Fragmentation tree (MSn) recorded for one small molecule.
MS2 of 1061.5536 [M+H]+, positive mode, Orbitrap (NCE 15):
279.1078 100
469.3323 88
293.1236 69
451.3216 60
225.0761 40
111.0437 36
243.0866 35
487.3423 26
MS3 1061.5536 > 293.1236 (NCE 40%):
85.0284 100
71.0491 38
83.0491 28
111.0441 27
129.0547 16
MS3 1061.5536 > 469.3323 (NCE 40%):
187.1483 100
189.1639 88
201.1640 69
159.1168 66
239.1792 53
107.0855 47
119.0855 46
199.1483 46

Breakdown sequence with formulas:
C52H85O22+ -(C40H64O14)-> C12H21O8+
C52H85O22+ -(C22H40O18)-> C30H45O4+
{"formula": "C52H84O22", "smiles": "C1(O)C(O)COC(OC(=O)C23CCC(C)(C)CC2C2=CCC4C5(C)CC(O)C(O)C(C)(CO)C5C(O)CC4(C)C2(C)CC3)C1OC1OC(C)C(OC2OCC(O)C(OC3OC(C)C(O)C(O)C3O)C2O)C(O)C1O"}
